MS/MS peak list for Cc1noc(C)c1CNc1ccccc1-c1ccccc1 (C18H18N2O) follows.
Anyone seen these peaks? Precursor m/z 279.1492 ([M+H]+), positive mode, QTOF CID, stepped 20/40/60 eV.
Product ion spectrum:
        mass    Intensity   annotation
--------------------------------------
     110.060         1000      C6H8NO+
      68.050          359       C4H6N+
     170.097          251     C12H12N+
     182.097          117     C13H12N+
     180.081           94     C13H10N+
     165.070           78       C13H9+
     152.063           63       C12H8+
